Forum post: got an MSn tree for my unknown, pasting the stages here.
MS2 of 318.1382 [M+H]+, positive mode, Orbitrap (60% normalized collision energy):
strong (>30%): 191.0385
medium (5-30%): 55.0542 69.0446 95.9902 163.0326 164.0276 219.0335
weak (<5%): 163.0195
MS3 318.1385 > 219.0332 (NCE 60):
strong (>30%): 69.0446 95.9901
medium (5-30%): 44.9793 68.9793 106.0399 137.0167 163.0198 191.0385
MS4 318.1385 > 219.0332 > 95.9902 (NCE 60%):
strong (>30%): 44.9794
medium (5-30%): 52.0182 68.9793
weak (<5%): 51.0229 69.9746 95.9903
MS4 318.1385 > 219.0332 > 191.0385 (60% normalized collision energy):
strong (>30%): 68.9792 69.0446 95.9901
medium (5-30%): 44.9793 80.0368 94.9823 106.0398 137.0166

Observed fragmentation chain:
C15H20N5OS+ -(C6H13N)-> C9H7N4OS+ -(C5H5N3O)-> C4H2NS+
C15H20N5OS+ -(C6H13N)-> C9H7N4OS+ -(CO)-> C8H7N4S+
Q: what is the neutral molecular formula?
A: C15H19N5OS
Q: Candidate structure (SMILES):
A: O=C(CSc1ccc(-n2cccn2)nn1)NC1CCCCC1
